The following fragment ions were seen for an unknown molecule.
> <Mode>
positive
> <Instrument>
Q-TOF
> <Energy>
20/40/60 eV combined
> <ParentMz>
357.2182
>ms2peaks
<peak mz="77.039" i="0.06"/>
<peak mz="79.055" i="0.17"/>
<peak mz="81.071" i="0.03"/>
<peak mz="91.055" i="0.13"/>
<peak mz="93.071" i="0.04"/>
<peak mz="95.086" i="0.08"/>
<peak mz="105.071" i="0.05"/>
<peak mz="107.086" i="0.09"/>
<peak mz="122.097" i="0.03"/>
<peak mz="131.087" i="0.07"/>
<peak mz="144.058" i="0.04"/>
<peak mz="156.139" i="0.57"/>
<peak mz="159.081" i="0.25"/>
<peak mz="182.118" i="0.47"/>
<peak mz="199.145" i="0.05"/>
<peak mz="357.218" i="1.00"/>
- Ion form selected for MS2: [M+H]+
- Monoisotopic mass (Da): 356.2100
- Proposed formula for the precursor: C21H29N2O3+
- List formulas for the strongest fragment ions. 182.118 C10H16NO2+, 159.081 C11H11O+, 156.139 C9H18NO+, 91.055 C7H7+, 79.055 C6H7+
- Annotation, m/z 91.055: C7H7+
- From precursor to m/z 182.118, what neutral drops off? C11H13NO
- Which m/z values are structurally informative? 77.039 = phenyl
- Neutral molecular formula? C21H28N2O3
- Calc. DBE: 9
- What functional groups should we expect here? methoxy, urea, benzene ring, furan
- Which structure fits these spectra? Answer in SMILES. COCC1(C2CCC2)CN(C(=O)NCCc2c(C)oc3ccccc23)C1
